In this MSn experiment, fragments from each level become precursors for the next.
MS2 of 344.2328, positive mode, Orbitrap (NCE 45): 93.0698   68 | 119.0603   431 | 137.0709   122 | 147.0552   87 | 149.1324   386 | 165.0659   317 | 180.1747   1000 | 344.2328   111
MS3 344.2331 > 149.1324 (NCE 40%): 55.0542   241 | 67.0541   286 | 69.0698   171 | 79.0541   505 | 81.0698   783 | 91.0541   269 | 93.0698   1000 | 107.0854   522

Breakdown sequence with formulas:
C20H30N3O2+ -(C9H13N3O2)-> C11H17+
Name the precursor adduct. [M+H]+
Anyone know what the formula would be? C20H29N3O2
Which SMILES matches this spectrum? c1(C(=O)N(C)CC23CC4CC(CC(C4)C2)C3)cn[nH]c1C1CCOC1
